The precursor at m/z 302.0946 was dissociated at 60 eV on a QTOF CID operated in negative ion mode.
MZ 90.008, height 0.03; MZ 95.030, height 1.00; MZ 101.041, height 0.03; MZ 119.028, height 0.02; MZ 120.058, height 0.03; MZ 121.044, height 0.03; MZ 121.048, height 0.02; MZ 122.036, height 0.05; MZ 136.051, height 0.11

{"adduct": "[M-H]-", "neutral_mass": "303.1019", "formula": "C15H14FN3O3", "fragments": "136.051 C6H6N3O-, 122.036 C5H4N3O-, 95.030 C6H4F-", "groups": "lactone, amide, benzene ring, pyrazole, aryl fluoride", "name": "N-(3,5-dimethyl-1H-pyrazol-4-yl)-7-fluoro-1-oxo-3,4-dihydro-1H-2-benzopyran-3-carboxamide", "smiles": "Cc1n[nH]c(C)c1NC(=O)C1Cc2ccc(F)cc2C(=O)O1"}
